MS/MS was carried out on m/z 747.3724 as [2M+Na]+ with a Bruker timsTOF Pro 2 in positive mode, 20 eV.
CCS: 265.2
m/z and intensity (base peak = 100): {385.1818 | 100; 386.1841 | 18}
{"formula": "C19H24F2N4O"}
